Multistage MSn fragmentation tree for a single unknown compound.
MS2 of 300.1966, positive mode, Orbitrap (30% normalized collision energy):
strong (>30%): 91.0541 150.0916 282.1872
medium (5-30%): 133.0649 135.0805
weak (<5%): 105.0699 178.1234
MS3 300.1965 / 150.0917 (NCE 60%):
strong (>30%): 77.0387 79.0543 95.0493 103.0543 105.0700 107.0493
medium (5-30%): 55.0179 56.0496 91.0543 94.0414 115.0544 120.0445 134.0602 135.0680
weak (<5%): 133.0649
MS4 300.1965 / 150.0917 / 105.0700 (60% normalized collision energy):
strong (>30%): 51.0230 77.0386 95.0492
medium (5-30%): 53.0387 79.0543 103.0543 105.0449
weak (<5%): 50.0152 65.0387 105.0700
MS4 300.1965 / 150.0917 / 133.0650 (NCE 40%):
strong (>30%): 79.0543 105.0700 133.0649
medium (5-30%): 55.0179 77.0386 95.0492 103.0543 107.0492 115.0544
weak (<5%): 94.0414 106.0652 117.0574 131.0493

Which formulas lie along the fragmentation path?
C19H26NO2+, minus C10H14O gives C9H12NO+, minus CH3NO gives C8H9+
C19H26NO2+, minus C10H14O gives C9H12NO+, minus H3N gives C9H9O+
Adduct: [M+H]+
Assigned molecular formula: C19H25NO2
What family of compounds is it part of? Phenylpropanes
Connectivity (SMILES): CC(CCc1ccccc1)NC(C)C(O)c1ccc(O)cc1
What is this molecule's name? Lopac-N-153
